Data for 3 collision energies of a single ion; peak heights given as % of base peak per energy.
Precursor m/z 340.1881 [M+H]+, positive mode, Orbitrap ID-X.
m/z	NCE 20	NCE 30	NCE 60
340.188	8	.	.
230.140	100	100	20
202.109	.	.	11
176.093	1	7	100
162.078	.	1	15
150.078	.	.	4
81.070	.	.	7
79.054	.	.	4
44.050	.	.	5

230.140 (C12H16N5+) is most intense at low collision energy but is overtaken by 176.093 (C8H10N5+) at high collision energy.
Fragments: 230.140 C12H16N5+, 202.109 C10H12N5+, 176.093 C8H10N5+, 162.078 C7H8N5+
Formula: C17H21N7O
Smiles: Cc1cnc(OCC2CCCN(c3ncnc4c3cnn4C)C2)nc1
